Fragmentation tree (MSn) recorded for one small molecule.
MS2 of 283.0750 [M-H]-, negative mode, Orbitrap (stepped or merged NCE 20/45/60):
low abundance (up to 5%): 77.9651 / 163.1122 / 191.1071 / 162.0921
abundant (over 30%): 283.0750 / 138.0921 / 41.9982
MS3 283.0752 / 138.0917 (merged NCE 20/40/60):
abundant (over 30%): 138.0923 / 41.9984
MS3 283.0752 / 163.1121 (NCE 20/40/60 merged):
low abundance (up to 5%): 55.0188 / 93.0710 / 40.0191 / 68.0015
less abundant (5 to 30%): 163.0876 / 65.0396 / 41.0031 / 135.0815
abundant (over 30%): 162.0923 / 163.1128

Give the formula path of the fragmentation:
C12H15N2O4S-, minus C4H3NO3S gives C8H12NO-
1. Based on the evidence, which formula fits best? C12H16N2O4S
2. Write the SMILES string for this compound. O=C(NS(=O)(=O)Cc1ccon1)C1CC2CCC1C2
